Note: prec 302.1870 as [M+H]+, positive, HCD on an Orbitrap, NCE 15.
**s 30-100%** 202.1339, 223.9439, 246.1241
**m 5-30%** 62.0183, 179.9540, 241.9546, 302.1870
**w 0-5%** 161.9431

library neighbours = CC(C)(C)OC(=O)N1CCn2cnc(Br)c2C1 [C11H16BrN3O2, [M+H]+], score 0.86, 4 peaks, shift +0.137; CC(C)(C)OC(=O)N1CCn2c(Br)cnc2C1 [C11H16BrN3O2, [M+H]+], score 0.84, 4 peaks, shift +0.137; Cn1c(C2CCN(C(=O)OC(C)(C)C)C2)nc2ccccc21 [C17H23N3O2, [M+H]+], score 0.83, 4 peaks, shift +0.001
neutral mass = 301.1790
formula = C17H23N3O2
